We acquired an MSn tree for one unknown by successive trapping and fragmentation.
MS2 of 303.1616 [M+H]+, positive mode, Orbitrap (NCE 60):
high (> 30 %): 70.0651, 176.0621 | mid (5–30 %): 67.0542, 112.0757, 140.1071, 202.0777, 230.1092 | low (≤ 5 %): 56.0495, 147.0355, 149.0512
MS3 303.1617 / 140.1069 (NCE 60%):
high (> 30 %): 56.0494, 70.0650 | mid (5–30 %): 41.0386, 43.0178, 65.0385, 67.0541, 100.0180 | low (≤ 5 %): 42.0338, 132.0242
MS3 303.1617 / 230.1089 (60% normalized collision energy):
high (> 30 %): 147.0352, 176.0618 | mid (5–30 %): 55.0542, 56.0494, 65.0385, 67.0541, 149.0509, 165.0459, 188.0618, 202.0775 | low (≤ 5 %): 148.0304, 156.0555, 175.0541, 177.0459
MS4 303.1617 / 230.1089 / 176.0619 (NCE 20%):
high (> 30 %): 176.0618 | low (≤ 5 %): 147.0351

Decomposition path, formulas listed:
C16H20FN4O+, minus C8H6FN3 gives C8H14NO+
C16H20FN4O+, minus C3H7NO gives C13H13FN3+, minus C4H6 gives C9H7FN3+
{"formula": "C16H19FN4O", "smiles": "CC(=O)N(C)C1CCN(c2ncnc3cc(F)ccc23)CC1", "name": "N-[1-(7-fluoroquinazolin-4-yl)piperidin-4-yl]-N-methylacetamide"}
